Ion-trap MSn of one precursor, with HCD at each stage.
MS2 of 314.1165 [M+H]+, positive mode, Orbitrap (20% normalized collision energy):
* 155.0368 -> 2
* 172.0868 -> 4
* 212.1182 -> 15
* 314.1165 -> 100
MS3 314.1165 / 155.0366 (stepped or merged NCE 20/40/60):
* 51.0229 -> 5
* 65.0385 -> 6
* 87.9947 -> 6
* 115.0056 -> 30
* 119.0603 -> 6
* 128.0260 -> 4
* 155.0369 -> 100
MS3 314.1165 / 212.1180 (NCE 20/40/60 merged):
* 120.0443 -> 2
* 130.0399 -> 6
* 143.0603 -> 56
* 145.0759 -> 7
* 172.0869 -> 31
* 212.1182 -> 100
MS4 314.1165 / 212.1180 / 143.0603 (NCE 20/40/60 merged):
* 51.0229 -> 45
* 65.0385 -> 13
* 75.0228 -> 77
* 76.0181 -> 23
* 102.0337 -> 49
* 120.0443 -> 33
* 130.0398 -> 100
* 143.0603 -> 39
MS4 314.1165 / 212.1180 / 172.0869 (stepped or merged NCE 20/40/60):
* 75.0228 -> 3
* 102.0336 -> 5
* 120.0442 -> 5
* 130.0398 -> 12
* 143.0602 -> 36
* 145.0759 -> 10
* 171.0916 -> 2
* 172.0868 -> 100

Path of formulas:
C16H17ClN5+, minus C9H9N3 gives C7H8ClN2+
C16H17ClN5+, minus C3H3ClN2 gives C13H14N3+, minus C4H7N gives C9H7N2+
C16H17ClN5+, minus C3H3ClN2 gives C13H14N3+, minus C3H4 gives C10H10N3+
Which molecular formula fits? C16H16ClN5
Structure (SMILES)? Cc1nc2ccccc2nc1N1CC(Cn2cc(Cl)cn2)C1
